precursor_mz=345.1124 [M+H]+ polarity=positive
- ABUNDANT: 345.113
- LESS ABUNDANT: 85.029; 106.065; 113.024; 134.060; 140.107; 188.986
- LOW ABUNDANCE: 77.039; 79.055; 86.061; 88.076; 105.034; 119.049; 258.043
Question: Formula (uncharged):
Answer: C14H20N2O6S
Question: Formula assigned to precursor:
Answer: C14H21N2O6S+
Question: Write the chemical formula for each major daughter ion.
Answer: 188.986 C6H5O5S+, 140.107 C8H14NO+, 113.024 C5H5O3+
Question: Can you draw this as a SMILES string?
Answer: COC(=O)c1ccc(S(=O)(=O)NC2CC(N3CCOCC3)C2)o1
Question: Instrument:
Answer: Bruker timsTOF Pro 2
Question: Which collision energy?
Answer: 20/40/60 eV combined
Question: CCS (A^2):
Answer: 171.2
